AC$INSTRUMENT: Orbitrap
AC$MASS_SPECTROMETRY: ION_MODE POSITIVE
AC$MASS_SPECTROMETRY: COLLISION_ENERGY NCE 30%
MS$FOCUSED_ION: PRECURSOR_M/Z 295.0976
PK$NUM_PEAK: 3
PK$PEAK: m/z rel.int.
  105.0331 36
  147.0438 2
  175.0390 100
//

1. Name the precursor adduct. [M+H]+
2. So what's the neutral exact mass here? 294.0892
3. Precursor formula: C18H15O4+
4. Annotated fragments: 175.0390 C10H7O3+; 105.0331 C7H5O+
5. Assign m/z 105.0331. C7H5O+
6. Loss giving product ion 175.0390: C8H8O
7. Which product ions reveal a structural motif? 105.0331 = benzoyl
8. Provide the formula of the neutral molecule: C18H14O4
9. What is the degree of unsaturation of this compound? 12
10. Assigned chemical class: Phenylpropanoids and polyketides > Linear 1,3-diarylpropanoids
11. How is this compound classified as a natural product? Shikimates and Phenylpropanoids / Flavonoids / Chalcones
12. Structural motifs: ketone, methoxy, benzene ring, furan
13. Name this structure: Pongamol
14. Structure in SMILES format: COc1c(C(=O)CC(=O)c2ccccc2)ccc2occc12
